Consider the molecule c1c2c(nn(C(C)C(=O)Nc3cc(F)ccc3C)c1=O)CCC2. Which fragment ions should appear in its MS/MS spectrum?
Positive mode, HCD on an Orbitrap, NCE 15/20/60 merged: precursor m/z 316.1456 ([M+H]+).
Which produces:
Tall, >30%: 163.0864, 191.0811 | Medium, 5-30%: 137.0708
